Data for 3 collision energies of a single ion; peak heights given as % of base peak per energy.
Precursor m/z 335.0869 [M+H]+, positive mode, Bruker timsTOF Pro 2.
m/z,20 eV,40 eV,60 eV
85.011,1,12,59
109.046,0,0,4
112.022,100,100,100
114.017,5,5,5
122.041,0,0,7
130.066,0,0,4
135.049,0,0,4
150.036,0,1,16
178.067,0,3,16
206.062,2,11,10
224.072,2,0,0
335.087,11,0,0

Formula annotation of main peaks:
206.062 C11H9FNO2+, 178.067 C10H9FNO+, 150.036 C8H5FNO+
Which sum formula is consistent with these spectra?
C16H15FN2O3S
Which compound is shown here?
(4-methyl-1,3-thiazol-5-yl)methyl 2-fluoro-5-(2-oxopyrrolidin-1-yl)benzoate
Structure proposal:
Cc1ncsc1COC(=O)c1cc(N2CCCC2=O)ccc1F
